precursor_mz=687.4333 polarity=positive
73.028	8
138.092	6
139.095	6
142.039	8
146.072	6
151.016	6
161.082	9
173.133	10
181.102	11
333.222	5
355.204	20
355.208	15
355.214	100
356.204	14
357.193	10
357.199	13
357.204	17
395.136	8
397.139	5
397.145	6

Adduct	[2M+Na]+
Formula	C18H28N4O2
Fragments	146.072 C8H8N3+, 142.039 C6H5N3Na+, 138.092 C8H12NO+
Rdbe	7
Smiles	CCc1c(NC(=O)C2CCCN2C(=O)C2CC2)cnn1CC(C)C
Instrument	Bruker timsTOF Pro 2
Collision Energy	60 eV
Ccs	266.7
